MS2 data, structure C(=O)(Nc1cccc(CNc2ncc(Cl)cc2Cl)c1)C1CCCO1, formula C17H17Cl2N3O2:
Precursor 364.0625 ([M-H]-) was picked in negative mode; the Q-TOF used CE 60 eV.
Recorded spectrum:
(228.031, 23)
(203.095, 53)
(197.028, 21)
(160.968, 370) C5H3Cl2N2-
(146.059, 20)
(132.045, 150) C8H6NO-
(124.991, 999) C5H2ClN2-
(105.059, 60) C7H7N-
(88.007, 30) C5N2-
Ion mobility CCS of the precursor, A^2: 194.9
